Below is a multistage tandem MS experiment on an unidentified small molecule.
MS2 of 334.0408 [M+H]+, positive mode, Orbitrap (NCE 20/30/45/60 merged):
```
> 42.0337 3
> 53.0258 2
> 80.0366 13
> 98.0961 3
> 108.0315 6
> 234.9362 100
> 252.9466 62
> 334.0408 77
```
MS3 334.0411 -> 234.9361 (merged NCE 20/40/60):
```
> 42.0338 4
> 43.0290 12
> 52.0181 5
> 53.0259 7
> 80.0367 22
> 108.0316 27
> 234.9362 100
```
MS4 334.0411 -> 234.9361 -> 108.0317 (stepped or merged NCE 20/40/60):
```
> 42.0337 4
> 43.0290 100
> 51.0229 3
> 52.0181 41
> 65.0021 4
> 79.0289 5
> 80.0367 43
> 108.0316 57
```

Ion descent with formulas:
C11H17IN3O+ -(C6H13N)-> C5H4IN2O+ -(I)-> C5H4N2O+
1. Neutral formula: C11H16IN3O
2. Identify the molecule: (4-iodo-1-methyl-1H-pyrazol-3-yl)(3-methylpiperidin-1-yl)methanone
3. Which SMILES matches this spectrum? CC1CCCN(C(=O)c2nn(C)cc2I)C1
